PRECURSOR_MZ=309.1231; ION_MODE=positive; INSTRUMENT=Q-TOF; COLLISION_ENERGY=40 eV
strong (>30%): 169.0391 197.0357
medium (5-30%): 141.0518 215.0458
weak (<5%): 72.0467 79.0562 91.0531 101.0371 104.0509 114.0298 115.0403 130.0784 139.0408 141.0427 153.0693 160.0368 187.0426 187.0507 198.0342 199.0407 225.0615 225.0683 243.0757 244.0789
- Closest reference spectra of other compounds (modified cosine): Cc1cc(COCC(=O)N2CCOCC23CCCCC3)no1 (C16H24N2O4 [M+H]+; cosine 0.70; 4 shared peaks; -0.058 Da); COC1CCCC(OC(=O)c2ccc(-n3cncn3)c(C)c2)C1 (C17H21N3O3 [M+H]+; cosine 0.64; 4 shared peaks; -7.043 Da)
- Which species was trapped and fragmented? [M+H-H2O]+
- What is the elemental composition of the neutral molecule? C18H18N2O4
- Top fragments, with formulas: 215.0458 C11H7N2O3+; 197.0357 C11H5N2O2+; 169.0391 C10H5N2O+
- Proposed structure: CCOc1ccc(C#N)cc1NC(=O)C1C2C=CC(C2)C1C(=O)O
